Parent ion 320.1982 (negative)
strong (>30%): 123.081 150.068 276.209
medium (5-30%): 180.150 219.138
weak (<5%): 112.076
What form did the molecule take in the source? [M-H]-. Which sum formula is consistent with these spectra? C17H27N3O3. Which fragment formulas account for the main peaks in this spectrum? 276.209 C16H26N3O-; 180.150 C10H18N3-; 150.068 C7H8N3O-. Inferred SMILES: CC(C)Cn1ncc(NC(=O)C2(C(=O)O)CCCC2)c1C(C)C. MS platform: Bruker timsTOF Pro 2. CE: 40 eV. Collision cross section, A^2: 186.0.
